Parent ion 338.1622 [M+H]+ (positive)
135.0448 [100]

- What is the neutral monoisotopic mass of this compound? 337.1539
- Based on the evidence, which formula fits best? C18H19N5O2
- Which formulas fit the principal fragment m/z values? 135.0448 C8H7O2+
- What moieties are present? amide, methoxy, benzene ring
- Any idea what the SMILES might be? COc1ccc(C(=O)Nc2ccccc2-c2nnnn2C(C)C)cc1
- Instrument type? Bruker timsTOF Pro 2
- Collision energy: 20 eV
- CCS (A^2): 181.8
